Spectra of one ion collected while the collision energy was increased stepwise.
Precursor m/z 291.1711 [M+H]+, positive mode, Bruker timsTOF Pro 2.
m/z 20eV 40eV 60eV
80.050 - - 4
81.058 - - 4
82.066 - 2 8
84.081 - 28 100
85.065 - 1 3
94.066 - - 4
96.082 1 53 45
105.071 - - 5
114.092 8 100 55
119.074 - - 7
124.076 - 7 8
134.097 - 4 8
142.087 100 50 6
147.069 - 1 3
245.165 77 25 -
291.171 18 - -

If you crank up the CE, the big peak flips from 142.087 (C7H12NO2+) to 84.081 (C5H10N+).
{"fragments": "245.165 C15H21N2O+; 142.087 C7H12NO2+; 114.092 C6H12NO+; 96.082 C6H10N+; 84.081 C5H10N+", "formula": "C16H22N2O3", "smiles": "Cc1cc(C)cc(NC(=O)CN2CCCC2(C)C(=O)O)c1"}
